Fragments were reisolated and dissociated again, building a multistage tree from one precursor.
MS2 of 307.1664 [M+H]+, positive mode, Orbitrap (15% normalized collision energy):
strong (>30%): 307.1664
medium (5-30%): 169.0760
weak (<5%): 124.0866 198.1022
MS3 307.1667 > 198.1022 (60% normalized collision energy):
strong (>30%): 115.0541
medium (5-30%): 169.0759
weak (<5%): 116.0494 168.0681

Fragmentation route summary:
C17H19N6+ -(C5H7N3)-> C12H12N3+
- Empirical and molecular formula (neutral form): C17H18N6
- Deduced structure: c1ncc(-c2ccc(CN3CC(Cn4cncn4)C3)cc2)cn1
